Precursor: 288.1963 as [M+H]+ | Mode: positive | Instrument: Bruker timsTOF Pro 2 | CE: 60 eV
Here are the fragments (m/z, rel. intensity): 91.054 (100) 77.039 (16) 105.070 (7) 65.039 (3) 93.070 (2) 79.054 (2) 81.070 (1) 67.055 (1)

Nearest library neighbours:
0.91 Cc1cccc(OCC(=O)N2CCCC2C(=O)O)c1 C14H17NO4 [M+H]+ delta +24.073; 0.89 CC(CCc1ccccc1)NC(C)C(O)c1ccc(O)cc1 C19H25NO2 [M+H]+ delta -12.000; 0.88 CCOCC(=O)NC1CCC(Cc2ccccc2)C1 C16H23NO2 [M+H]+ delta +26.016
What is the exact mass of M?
287.1885
Formula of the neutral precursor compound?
C18H25NO2
What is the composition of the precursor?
C18H26NO2+
Structure, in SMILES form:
CCC(C)(NC(=O)C1CC12CCOCC2)c1ccccc1
